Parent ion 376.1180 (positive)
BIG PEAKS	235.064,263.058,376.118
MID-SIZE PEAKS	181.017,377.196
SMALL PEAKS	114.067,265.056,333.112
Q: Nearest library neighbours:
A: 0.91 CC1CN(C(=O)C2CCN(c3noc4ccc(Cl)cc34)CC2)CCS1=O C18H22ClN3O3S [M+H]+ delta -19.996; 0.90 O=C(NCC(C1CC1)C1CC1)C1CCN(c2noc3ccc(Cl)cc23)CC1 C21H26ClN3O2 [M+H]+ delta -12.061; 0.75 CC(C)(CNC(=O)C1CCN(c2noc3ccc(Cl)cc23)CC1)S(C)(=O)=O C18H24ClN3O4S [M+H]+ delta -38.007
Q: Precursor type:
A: [M+H]+
Q: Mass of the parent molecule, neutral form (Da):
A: 375.1098
Q: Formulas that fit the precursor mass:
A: C17H18ClN5O3 (+2.4 ppm), C20H16F3NO3 (+6.7 ppm), C17H15F2N5O3 (-9.5 ppm), C23H15F2NO2 (+9.7 ppm); 111 CHNOPSFCl formulas within 10 ppm
Q: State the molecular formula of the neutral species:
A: C17H18ClN5O3
Q: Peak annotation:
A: 263.058 C13H12ClN2O2+; 235.064 C12H12ClN2O+; 181.017 C8H6ClN2O+
Q: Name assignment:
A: 1-(5-chloro-1,2-benzoxazol-3-yl)-N-[1-(1,2,4-oxadiazol-3-yl)ethyl]piperidine-4-carboxamide
Q: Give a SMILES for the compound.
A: C1CN(c2noc3ccc(Cl)cc23)CCC1C(=O)NC(C)c1ncon1
Q: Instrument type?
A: Bruker timsTOF Pro 2
Q: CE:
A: 20 eV
Q: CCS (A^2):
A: 182.8
